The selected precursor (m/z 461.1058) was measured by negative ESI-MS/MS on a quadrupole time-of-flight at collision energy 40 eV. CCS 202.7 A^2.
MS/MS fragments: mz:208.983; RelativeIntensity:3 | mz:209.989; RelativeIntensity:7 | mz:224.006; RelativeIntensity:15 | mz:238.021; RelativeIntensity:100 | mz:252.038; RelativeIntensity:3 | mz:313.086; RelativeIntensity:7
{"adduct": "[M+HCOO]-", "formula": "C20H21ClN4O2S", "smiles": "CCn1c(SCC(=O)NCc2ccc(OC)cc2)nnc1-c1ccc(Cl)cc1"}
